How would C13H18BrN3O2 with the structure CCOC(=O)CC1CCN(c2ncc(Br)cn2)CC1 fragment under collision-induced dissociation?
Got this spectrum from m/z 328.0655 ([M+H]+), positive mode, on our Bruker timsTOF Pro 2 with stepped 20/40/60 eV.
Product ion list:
high, > 30 %: [328.066 [C13H19BrN3O2+],282.024 [C11H13BrN3O+],237.998 [C9H9BrN3+],185.967 [C5H5BrN3+]]
mid, 5–30 %: [240.000,156.940 [C4H2BrN2+],107.048 [C7H7O+],83.050 [C5H7O+]]
Collision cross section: 171.5
